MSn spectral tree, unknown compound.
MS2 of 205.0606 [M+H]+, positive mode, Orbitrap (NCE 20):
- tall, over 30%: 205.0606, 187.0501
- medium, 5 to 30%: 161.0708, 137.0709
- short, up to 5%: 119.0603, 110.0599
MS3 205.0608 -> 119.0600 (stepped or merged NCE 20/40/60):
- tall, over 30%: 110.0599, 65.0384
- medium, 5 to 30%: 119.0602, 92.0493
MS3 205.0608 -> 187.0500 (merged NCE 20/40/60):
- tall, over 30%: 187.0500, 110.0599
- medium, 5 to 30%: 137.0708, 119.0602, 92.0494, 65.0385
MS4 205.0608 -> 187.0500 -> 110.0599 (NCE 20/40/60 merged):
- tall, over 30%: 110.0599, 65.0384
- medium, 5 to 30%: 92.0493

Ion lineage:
C10H9N2O3+ -(C3H2O3)-> C7H7N2+
C10H9N2O3+ -(H2O)-> C10H7N2O2+
formula: C10H8N2O3
smiles: Cc1cccn2c(=O)c(C(=O)O)cnc12
name: 9-METHYL-4-OXO-4H-PYRIDO[1,2-A]PYRIMIDINE-3-CARBOXYLIC ACID
